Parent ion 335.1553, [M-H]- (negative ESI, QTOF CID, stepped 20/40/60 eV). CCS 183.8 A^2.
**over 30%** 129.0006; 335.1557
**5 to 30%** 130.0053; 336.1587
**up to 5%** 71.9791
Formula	C16H24N4O2S
Groups	amide; thioether
Smiles	CC(Sc1n[nH]c(=O)n1C)C(=O)NC12CC3CC(CC(C3)C1)C2
Name	N-(adamantan-1-yl)-2-[(4-methyl-5-oxo-4,5-dihydro-1H-1,2,4-triazol-3-yl)sulfanyl]propanamide
